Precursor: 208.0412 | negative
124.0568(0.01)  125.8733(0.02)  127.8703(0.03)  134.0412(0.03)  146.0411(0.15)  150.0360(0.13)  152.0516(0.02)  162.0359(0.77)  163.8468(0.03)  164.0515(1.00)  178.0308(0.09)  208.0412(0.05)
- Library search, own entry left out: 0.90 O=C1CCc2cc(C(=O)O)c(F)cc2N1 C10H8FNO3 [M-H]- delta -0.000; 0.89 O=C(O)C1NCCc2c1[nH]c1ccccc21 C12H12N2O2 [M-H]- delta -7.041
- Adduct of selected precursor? [M-H]-
- Give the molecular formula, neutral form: C10H8FNO3
- Functional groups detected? carboxylic acid; lactam; benzene ring; aryl fluoride
- Best-matching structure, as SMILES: C1(C(=O)O)CC(=O)Nc2cc(F)ccc21
- MS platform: Orbitrap ID-X
- Which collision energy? 15% (normalized)
